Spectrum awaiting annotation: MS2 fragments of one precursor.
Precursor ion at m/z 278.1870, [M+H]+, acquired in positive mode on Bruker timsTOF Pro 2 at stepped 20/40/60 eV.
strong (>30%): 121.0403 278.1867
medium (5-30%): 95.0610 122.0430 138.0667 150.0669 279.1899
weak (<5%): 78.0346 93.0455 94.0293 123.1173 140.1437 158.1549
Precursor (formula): C15H24N3O2+. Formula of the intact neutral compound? C15H23N3O2. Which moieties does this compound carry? urea, pyridine. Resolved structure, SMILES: CC(C)(C)C1OCCC1CNC(=O)Nc1cccnc1.
